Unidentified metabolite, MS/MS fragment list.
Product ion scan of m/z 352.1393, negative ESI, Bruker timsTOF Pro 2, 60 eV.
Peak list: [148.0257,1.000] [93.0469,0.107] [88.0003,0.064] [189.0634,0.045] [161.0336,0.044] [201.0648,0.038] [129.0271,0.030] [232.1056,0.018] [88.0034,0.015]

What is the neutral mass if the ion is [M-H]-? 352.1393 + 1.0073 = 353.1466 Da.
formula_candidates=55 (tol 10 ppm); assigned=C16H18F3N5O; error=+0.7 ppm; rdbe=9
Reading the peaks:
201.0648 C9H8F3N2-, loss of C7H9N3O
189.0634 C8H8F3N2-, loss of C8H9N3O
161.0336 C6H4F3N2-, loss of C10H13N3O
129.0271 C5H3F2N2-, loss of C11H14FN3O
Structure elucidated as CN(CC1CCc2nc(C(F)(F)F)cn2C1)C(=O)Nc1cccnc1; its formula is C16H18F3N5O.
Without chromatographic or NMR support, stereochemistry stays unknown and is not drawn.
